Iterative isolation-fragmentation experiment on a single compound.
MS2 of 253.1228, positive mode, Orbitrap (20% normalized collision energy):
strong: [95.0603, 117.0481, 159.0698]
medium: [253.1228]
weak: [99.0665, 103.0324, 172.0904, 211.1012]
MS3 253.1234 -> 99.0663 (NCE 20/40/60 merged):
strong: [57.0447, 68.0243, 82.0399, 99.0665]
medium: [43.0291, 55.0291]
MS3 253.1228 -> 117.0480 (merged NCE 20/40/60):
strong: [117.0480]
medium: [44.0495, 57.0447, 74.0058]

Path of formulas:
C10H17N6S+ -(C7H10N2S)-> C3H7N4+
C10H17N6S+ -(C6H8N4)-> C4H9N2S+
ADDUCT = [M+H]+
FORMULA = C10H16N6S
SMILES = CN=C(NC#N)NCCSCc1nc[nH]c1C
NAME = cimetidine
